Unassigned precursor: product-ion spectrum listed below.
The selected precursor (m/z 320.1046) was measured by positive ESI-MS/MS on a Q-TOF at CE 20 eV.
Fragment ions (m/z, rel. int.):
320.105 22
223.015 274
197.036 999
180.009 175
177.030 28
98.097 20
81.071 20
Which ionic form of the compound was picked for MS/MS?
[M+H]+
Write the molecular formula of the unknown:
C13H16F3N3OS
Resolved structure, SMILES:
Cc1csc(C(NC(=O)NC2CC3CC3C2)C(F)(F)F)n1
